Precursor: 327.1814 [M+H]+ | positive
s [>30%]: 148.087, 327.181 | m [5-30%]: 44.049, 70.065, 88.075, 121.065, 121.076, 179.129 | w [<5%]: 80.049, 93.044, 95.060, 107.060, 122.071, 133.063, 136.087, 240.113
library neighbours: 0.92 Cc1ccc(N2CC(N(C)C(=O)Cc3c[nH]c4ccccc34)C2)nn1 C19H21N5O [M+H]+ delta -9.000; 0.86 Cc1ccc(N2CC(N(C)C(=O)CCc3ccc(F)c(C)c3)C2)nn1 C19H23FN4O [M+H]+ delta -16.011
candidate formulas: C18H22N4O2 (-0.5 ppm), C9H24FN8O2P (-0.8 ppm), C10H26N6O4S (+1.5 ppm), C17H26O6 (+3.6 ppm); 17 CHNOPSFCl formulas within 5 ppm
formula: C18H22N4O2
smiles: COc1cccc(CC(=O)N(C)C2CN(c3ccc(C)nn3)C2)c1
instrument: Orbitrap ID-X
collision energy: NCE 20/45/60 merged
